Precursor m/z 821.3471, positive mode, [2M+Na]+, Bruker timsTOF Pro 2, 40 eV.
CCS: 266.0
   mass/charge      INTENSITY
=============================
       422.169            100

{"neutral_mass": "399.1794", "formula": "C21H25N3O5"}
